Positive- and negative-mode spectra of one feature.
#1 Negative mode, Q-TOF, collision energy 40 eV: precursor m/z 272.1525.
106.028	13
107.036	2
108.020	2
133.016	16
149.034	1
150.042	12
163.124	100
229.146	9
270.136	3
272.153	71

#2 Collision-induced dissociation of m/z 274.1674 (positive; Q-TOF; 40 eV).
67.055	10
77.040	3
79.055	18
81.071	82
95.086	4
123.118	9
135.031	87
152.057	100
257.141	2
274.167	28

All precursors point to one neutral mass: 273.1598 from 272.1525 as [M-H]-; 273.1601 from 274.1674 as [M+H]+.
Which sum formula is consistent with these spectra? C14H19N5O. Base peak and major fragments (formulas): from the [M-H]- precursor, 150.042 C5H4N5O-, 133.016 C5HN4O-. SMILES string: O=c1nc(NCC2CC3CCC2CC3)[nH]c2[nH]ncc12.
